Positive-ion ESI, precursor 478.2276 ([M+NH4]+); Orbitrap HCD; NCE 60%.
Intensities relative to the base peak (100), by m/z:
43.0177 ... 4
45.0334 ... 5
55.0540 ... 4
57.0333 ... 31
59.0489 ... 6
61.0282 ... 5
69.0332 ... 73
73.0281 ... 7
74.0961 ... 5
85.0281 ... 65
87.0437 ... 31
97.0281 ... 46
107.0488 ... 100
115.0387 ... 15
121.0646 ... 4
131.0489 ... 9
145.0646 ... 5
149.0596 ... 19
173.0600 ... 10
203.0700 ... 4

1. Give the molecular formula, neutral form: C21H32O11
2. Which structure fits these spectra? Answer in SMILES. CC(CCc1ccc(O)cc1)OC1OC(COC2OCC(O)(CO)C2O)C(O)C(O)C1O
3. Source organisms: Parthenocissus tricuspidata, Betula pubescens, Betula platyphylla, Acer maximowiczianum and others
